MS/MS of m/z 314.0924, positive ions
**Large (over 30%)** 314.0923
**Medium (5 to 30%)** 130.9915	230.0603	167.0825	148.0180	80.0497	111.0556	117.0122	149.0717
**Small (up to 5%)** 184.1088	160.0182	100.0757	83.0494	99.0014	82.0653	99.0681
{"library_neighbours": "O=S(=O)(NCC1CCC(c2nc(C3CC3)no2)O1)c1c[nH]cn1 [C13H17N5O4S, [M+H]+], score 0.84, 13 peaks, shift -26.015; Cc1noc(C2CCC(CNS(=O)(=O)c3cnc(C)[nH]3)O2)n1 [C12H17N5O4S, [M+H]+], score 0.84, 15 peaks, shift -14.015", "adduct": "[M+H]+", "candidate_formulas": "C11H21ClNO5P (+1.7 ppm), C11H15N5O4S (+2.1 ppm), C11H16ClN7S (-8.0 ppm); 55 CHNOPSFCl formulas within 10 ppm", "formula": "C11H15N5O4S", "smiles": "Cc1noc(C2CCC(CNS(=O)(=O)c3c[nH]cn3)O2)n1", "instrument": "Bruker timsTOF Pro 2", "collision_energy": "stepped 20/40/60 eV", "ccs": "164.7"}
